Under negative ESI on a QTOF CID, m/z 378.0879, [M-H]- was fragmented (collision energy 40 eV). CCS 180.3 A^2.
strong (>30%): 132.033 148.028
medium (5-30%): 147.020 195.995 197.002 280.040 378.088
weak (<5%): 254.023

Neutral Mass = 379.0950
Fragments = 280.040 C11H10N3O4S-; 197.002 C7H5N2O3S-; 147.020 C7H3N2O2-
Formula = C15H17N5O5S
Rdbe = 10
Smiles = CCc1noc(C2CC(O)CN2S(=O)(=O)c2ccc3[nH]c(=O)[nH]c3c2)n1
